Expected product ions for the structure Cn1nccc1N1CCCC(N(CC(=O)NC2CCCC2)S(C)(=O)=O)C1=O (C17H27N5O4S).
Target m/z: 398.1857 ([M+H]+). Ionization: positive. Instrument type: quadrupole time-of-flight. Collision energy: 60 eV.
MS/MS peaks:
ABUNDANT (over 30%)	150.103 / 165.114 / 177.114 / 193.109
LESS ABUNDANT (5 to 30%)	82.066 / 110.072 / 205.109 / 207.125
Ion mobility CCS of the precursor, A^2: 194.9
